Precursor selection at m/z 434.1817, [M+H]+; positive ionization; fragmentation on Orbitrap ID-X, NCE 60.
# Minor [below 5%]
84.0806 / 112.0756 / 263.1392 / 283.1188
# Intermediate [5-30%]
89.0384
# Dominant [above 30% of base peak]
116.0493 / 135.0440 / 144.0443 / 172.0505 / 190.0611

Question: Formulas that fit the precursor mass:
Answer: C13H29F2N7O3S2 (+0.7 ppm), C23H23N5O4 (-1.3 ppm), C17H37Cl2N3OS2 (-2.5 ppm), C23H26ClF2N3O (+2.7 ppm), C13H24ClF4N9O (+3.6 ppm); 75 CHNOPSFCl formulas within 5 ppm
Question: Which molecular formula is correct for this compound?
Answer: C23H23N5O4
Question: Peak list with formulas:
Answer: 144.0443 C9H6NO+, 135.0440 C8H7O2+, 116.0493 C8H6N+
Question: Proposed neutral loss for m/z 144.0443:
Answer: C14H18N4O3
Question: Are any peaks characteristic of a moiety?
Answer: 135.0440 = methylenedioxybenzyl or methoxybenzoyl, 84.0806 = tetrahydropyridinium (piperidine type)
Question: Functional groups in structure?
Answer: amide; benzene ring; pyridine; piperidine; pyrazole
Question: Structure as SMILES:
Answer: O=C(NCc1ccc2c(c1)OCO2)C1CCCN(C(=O)c2cc(-c3ccncc3)n[nH]2)C1
Question: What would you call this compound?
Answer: N-[(2H-1,3-BENZODIOXOL-5-YL)METHYL]-1-[5-(PYRIDIN-4-YL)-1H-PYRAZOLE-3-CARBONYL]PIPERIDINE-3-CARBOXAMIDE
